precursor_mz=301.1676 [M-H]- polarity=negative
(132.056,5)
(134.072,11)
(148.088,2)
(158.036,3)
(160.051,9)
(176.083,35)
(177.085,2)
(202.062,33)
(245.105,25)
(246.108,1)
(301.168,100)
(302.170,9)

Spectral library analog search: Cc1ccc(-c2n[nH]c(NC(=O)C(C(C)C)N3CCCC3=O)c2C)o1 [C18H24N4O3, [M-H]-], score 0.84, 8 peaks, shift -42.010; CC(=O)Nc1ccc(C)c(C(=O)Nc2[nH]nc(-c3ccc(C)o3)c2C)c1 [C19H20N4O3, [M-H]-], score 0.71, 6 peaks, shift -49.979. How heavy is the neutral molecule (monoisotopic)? 302.1743. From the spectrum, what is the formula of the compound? C16H22N4O2. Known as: 2-(3,3-dimethylazetidin-1-yl)-N-[4-methyl-3-(5-methylfuran-2-yl)-1H-pyrazol-5-yl]acetamide. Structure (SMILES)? Cc1ccc(-c2n[nH]c(NC(=O)CN3CC(C)(C)C3)c2C)o1. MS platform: Bruker timsTOF Pro 2. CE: stepped 20/40/60 eV. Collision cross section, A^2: 183.2.
